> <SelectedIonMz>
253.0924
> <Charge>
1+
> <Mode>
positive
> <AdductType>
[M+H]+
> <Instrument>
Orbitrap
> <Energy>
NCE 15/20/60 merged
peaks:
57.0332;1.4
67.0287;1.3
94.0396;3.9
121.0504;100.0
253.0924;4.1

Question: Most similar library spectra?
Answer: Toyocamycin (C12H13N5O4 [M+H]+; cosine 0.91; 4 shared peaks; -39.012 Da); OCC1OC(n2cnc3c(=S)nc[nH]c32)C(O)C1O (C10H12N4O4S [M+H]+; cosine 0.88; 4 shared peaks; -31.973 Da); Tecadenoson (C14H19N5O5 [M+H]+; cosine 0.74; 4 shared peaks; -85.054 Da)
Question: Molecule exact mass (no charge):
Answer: 252.0859
Question: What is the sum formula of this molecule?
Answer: C10H12N4O4
Question: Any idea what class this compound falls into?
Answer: Purine nucleosides
Question: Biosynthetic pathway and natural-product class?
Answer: Carbohydrates; Nucleosides
Question: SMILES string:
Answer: OCC1OC(n2cnc3cncnc32)C(O)C1O
Question: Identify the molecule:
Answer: Nebularine
Question: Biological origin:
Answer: Phellinus igniarius, Streptomyces yokosukanensis, Streptomyces sparsogenes
